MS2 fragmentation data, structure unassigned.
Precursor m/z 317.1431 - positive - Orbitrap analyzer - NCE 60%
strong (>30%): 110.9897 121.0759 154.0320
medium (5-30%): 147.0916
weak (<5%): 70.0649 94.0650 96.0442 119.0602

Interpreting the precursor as [M+H]+ gives M = 317.1431 - 1.0073, i.e. 316.1358 Da.
We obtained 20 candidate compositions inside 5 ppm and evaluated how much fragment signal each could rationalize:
C16H20N4OS +0.1 ppm, 100%
C8H22ClFN8S -0.8 ppm, 75%
C13H21FN4O2S -3.5 ppm, 100%
Coverage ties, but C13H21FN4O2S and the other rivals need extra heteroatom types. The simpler C16H20N4OS is right (+0.1 ppm; RDBE 9).
Fragment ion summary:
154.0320 C7H8NOS+, loss of C9H13N3
147.0916 C9H11N2+, loss of C7H10N2OS
121.0759 C7H9N2+, loss of C9H12N2OS
110.9897 C5H3OS+, loss of C11H18N4
96.0442 C5H6NO+, loss of C11H15N3S
Substructures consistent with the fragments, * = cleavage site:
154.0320 *CCNC(=O)c1cccs1
147.0916 *CCN(CC*)c1ccccn1
110.9897 *C(=O)c1cccs1
Assigned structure O=C(NCCN1CCN(c2ccccn2)CC1)c1cccs1; molecular formula C16H20N4OS.
Isomeric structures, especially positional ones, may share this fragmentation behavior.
